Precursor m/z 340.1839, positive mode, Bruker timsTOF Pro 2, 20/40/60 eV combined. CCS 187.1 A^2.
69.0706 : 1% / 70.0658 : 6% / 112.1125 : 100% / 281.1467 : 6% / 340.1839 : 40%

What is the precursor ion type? [M+H]+. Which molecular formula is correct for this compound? C17H23F2N3O2. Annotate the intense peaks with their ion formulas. 281.1467 C15H19F2N2O+; 112.1125 C7H14N+; 70.0658 C4H8N+. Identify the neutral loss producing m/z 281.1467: C2H5NO. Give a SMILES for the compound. CNC(=O)C(NC(=O)CN1CCC(C)CC1)c1ccc(F)c(F)c1.
